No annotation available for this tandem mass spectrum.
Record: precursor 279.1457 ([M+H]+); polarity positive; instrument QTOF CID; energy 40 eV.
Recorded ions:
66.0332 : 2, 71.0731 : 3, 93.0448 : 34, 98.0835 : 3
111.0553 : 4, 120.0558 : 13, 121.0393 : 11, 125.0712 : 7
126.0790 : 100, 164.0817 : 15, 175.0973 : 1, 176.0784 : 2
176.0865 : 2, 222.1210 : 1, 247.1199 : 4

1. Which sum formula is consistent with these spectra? C13H18N4O3
2. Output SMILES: COCCN1CCN(C(=O)c2cnc(C)cn2)CC1=O
